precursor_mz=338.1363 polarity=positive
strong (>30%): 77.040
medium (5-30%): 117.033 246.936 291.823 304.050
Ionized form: [M+H]+. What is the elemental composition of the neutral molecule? C16H15N7O2. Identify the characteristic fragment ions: 77.040 = phenyl. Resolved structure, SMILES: CCCc1noc(Cn2nnc3c(cnn3-c3ccccc3)c2=O)n1. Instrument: Bruker timsTOF Pro 2. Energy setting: 40 eV. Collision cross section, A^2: 248.2.
